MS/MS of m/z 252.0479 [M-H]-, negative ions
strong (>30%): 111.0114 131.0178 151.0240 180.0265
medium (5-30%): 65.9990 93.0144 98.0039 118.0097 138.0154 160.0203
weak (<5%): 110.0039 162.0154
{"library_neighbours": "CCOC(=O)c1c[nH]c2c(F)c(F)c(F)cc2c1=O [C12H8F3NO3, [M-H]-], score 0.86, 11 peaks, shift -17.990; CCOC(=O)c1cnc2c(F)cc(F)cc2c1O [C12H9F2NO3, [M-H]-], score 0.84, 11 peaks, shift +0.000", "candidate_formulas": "C12H9F2NO3 (+0.5 ppm), C6H10F2N5O2P (+4.6 ppm), C12H12FNO2S (-8.3 ppm); 20 CHNOPSFCl formulas within 10 ppm", "formula": "C12H9F2NO3", "groups": "ester; benzene ring; pyridine; aryl fluoride", "smiles": "CCOC(=O)c1cnc2c(F)c(F)ccc2c1O", "instrument": "Bruker timsTOF Pro 2", "collision_energy": "60 eV", "ccs": "149.1"}
